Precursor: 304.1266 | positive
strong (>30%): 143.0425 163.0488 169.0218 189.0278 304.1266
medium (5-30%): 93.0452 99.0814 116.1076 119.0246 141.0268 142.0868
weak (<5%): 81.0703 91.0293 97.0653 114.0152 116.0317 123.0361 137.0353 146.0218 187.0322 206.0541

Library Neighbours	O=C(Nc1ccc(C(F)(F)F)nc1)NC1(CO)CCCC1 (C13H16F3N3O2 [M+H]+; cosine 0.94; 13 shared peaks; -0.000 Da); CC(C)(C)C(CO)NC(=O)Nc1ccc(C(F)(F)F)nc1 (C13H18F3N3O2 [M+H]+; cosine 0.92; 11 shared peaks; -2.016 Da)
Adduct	[M+H]+
Formula	C13H16F3N3O2
Fragments	189.0278 C7H4F3N2O+, 163.0488 C6H6F3N2+, 142.0868 C7H12NO2+, 116.1076 C6H14NO+, 99.0814 C6H11O+, 97.0653 C6H9O+, 93.0452 C5H5N2+
Smiles	CC1(CNC(=O)Nc2ccc(C(F)(F)F)nc2)CCOC1
Name	3-[(3-methyloxolan-3-yl)methyl]-1-[6-(trifluoromethyl)pyridin-3-yl]urea
Instrument	Bruker timsTOF Pro 2
Collision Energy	20/40/60 eV combined
Ccs	165.7
